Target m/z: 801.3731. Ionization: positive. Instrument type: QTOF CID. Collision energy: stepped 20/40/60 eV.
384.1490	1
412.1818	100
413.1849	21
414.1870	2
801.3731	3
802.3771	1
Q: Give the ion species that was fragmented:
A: [2M+Na]+
Q: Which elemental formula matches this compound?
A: C21H25F2N3O2
Q: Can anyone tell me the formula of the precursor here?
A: C42H50F4N6NaO4+
Q: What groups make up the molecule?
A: amide; benzene ring; pyrrolidine; aryl fluoride
Q: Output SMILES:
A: CC(C)c1nnc(C23CCC2CCN3C(=O)CCCc2c(F)cccc2F)o1
